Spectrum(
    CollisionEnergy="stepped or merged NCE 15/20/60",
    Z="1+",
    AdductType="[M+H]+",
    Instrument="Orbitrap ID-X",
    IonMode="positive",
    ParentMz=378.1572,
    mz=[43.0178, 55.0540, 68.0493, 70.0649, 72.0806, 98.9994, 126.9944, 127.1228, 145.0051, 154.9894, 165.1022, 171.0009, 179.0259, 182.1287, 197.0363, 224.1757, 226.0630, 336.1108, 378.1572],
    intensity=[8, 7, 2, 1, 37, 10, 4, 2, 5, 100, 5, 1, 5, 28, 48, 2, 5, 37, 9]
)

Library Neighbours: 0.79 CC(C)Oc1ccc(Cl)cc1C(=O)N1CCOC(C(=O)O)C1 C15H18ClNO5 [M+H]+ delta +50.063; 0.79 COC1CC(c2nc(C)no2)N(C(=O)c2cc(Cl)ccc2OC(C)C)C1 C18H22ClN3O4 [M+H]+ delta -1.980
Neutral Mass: 377.1506
Formula: C19H24ClN3O3
Precursor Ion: C19H25ClN3O3+
Fragments: 336.1108 C16H19ClN3O3+, 197.0363 C10H10ClO2+, 182.1287 C9H16N3O+, 154.9894 C7H4ClO2+, 72.0806 C4H10N+
Neutral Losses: C3H6 (propene) to 336.1108
Rdbe: 9
Smiles: CC(C)C(NC(=O)c1cc(Cl)ccc1OC(C)C)c1nc(C2CC2)no1
